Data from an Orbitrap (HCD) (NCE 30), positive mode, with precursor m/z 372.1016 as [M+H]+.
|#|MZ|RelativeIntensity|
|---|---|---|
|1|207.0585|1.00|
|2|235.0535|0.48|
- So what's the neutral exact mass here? 371.0940
- Possible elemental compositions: C16H11F2N7O2 (+0.3 ppm), C12H22ClF4NO3S (-0.5 ppm), C18H17N3O4S (+0.9 ppm), C14H20ClF2NO6 (-1.1 ppm); 63 CHNOPSFCl formulas within 5 ppm
- What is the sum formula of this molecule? C18H17N3O4S
- What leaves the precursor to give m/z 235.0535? C7H7NO2
- Give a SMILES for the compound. COc1cccc2sc(N(C)CC(=O)Nc3ccc4c(c3)OCO4)nc12
